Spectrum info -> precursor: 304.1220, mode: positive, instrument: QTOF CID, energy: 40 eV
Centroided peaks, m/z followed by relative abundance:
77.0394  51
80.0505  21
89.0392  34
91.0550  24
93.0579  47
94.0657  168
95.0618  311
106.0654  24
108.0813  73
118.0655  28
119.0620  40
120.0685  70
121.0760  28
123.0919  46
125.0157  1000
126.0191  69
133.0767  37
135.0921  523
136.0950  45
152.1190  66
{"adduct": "[M+H]+", "formula": "C16H18ClN3O", "smiles": "Cn1cc(CC2CN(C(=O)Cc3ccc(Cl)cc3)C2)cn1"}
